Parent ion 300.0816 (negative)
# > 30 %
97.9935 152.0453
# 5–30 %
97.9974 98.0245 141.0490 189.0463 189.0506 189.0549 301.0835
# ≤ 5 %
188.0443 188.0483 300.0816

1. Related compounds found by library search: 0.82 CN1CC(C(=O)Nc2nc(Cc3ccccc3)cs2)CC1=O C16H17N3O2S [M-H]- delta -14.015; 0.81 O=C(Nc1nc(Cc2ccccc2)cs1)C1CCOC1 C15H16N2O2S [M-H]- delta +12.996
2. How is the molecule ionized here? [M-H]-
3. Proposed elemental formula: C15H15N3O2S
4. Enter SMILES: O=C1CC(C(=O)Nc2nc(Cc3ccccc3)cs2)CN1
5. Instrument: Bruker timsTOF Pro 2
6. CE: 40 eV
7. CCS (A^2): 177.9
